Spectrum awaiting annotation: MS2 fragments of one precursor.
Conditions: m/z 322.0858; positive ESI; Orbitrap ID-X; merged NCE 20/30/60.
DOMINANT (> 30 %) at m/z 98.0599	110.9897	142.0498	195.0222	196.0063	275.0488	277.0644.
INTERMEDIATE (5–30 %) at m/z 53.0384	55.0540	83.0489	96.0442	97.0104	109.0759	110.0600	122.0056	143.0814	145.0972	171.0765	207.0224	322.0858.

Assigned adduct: [M+H]+. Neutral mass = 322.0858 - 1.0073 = 321.0785 Da.
Exam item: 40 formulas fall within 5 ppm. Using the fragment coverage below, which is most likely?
C14H15N3O4S +0.6 ppm, 100%
C12H17F2N3OS2 +1.3 ppm, 74%
C13H13FN5O2P -1.8 ppm, 75%
C11H16FN3O5S -2.9 ppm, 82%
Fragment-based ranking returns C14H15N3O4S; error = +0.6 ppm, RDBE = 9.
Fragment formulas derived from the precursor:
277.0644 C13H13N2O3S+, loss of formamide (or NH3 + CO) (CH3NO)
275.0488 C13H11N2O3S+, loss of CH5NO
195.0222 C8H7N2O2S+, loss of C6H9NO2
145.0972 C6H13N2O2+, loss of C8H3NO2S
142.0498 C6H8NO3+, loss of C8H8N2OS
98.0599 C5H8NO+, loss of C9H8N2O3S
83.0489 C5H7O+, loss of C9H9N3O3S
For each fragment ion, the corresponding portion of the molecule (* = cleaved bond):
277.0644 *C1(O)CCN(C(=O)c2cc(-c3cccs3)on2)CC1
275.0488 *C1(O)CCN(C(=O)c2cc(-c3cccs3)on2)CC1
195.0222 *N(*)C(=O)c1cc(-c2cccs2)on1
145.0972 *N1CCC(O)(C(N)=O)CC1
So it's NC(=O)C1(O)CCN(C(=O)c2cc(-c3cccs3)on2)CC1, which fits C14H15N3O4S.
